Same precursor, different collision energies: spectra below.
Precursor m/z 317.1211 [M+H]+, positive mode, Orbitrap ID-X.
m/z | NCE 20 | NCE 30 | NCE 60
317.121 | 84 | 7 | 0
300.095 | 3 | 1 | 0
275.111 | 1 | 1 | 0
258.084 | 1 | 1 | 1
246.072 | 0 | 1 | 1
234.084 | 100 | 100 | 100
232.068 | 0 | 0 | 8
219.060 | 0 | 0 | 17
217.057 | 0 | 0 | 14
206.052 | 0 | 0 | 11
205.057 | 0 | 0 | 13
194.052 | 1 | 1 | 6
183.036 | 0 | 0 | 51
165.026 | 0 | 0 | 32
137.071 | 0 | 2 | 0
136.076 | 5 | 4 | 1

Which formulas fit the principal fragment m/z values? 234.084 C12H10F2N3+; 217.057 C12H7F2N2+; 206.052 C10H6F2N3+; 205.057 C11H7F2N2+; 165.026 C8H3F2N2+
From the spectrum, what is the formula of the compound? C16H14F2N4O
Inferred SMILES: Cc1cc(C2CCCN2c2cnc3cc(F)c(F)cc3n2)no1
